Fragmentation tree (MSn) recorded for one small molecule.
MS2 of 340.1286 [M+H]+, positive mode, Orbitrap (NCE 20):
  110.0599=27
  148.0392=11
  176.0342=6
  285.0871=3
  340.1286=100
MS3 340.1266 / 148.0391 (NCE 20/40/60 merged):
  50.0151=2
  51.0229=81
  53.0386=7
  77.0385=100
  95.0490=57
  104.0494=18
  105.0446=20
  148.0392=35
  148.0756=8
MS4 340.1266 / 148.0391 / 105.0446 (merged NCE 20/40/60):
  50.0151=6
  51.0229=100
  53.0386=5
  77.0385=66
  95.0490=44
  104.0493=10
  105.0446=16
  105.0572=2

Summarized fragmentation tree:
C18H18N3O4+, minus C10H12N2O2 gives C8H6NO2+
Q: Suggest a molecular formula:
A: C18H17N3O4
Q: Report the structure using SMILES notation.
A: Cc1cc(OC2CN(C(=O)Cn3c(=O)oc4ccccc43)C2)ccn1
